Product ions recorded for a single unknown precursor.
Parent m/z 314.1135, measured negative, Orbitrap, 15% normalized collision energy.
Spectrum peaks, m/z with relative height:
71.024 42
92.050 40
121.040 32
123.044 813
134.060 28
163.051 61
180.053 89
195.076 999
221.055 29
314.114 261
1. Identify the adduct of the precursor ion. [M-H]-
2. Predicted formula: C16H17N3O4
3. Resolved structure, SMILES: COc1ccccc1OCC(=O)NNC(=O)Nc1ccccc1
